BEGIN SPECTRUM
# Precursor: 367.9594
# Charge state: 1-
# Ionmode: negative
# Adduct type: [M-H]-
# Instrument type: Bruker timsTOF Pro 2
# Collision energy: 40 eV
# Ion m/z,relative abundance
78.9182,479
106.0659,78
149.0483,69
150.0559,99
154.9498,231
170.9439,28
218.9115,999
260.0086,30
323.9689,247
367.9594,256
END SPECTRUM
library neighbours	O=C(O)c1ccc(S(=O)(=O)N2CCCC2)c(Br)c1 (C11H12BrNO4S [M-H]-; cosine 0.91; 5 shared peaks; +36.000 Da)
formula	C14H12BrNO4S
fragments	323.9689 C13H11BrNO2S-; 218.9115 C6H4BrO2S-; 154.9498 C6H4Br-; 150.0559 C8H8NO2-; 149.0483 C8H7NO2-; 106.0659 C7H8N-; 78.9182 Br-
diagnostic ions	78.9182 = bromide
smiles	Cc1cc(C(=O)O)ccc1NS(=O)(=O)c1cccc(Br)c1
